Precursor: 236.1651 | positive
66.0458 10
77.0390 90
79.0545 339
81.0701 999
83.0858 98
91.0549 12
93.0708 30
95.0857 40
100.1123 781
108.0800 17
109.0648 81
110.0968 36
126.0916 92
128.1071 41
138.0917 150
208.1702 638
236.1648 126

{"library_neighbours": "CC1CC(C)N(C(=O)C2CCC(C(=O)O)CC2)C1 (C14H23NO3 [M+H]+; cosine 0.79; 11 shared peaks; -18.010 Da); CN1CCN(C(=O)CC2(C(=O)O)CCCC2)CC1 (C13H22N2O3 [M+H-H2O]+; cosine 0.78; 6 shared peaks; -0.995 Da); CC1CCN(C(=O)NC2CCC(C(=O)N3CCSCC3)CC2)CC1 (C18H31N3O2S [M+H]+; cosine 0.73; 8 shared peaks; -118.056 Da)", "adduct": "[M+H-H2O]+", "candidate_formulas": "C7H23N7OS (-0.4 ppm), C11H24FNO4 (-2.2 ppm), C14H23NO3 (+2.3 ppm), C12H25F2NS (+3.2 ppm), C8H24N5O2P (+6.4 ppm); 8 CHNOPSFCl formulas within 10 ppm", "formula": "C14H23NO3", "precursor_ion": "C14H22NO2+", "neutral_losses": "CO (carbon monoxide) to 208.1702", "smiles": "CCC(CC)(CNC(=O)C1CC=CCC1)C(=O)O", "name": "2-{[(cyclohex-3-en-1-yl)formamido]methyl}-2-ethylbutanoic acid", "instrument": "Bruker timsTOF Pro 2", "collision_energy": "stepped 20/40/60 eV", "ccs": "154.4"}
